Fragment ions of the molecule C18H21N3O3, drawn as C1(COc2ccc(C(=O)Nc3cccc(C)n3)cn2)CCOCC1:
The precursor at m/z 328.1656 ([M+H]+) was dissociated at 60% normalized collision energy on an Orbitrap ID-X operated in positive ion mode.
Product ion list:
strong (>30%): 99.080
medium (5-30%): 43.018 57.033 69.070 81.070 92.049 109.076 110.060 122.023
weak (<5%): 65.038 212.082
